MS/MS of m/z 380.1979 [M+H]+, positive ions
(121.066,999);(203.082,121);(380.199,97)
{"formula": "C22H25N3O3", "smiles": "COc1ccc(CN(C(=O)c2ccc3c(c2)CCC(N)C(=O)N3)C2CC2)cc1", "instrument": "Bruker timsTOF Pro 2", "collision_energy": "20 eV", "ccs": "188.0"}
